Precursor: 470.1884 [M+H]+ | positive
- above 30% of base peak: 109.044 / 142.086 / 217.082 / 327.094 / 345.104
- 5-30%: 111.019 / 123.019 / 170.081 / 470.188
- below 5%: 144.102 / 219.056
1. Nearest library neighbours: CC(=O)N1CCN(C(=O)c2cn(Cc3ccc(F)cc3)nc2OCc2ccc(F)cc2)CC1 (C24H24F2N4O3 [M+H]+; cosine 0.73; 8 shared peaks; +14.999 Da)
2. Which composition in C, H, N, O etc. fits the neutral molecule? C25H25F2N3O4
3. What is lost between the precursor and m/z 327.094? C7H13NO2
4. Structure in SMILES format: COC(=O)C1CCN(C(=O)c2cn(Cc3cccc(F)c3)nc2OCc2cccc(F)c2)CC1
5. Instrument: Orbitrap ID-X
6. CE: 30% (normalized)
